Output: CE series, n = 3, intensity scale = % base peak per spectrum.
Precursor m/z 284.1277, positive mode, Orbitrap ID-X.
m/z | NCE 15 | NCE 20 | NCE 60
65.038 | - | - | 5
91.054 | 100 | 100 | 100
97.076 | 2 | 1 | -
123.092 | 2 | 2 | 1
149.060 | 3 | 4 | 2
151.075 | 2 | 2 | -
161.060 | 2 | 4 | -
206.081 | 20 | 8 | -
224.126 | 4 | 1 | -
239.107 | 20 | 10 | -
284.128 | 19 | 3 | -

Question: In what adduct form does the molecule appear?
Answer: [M+H]+
Question: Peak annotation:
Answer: 206.081 C11H12NO3+; 91.054 C7H7+
Question: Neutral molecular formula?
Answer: C17H17NO3
Question: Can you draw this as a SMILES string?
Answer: CC1Oc2ccccc2OC1C(=O)NCc1ccccc1
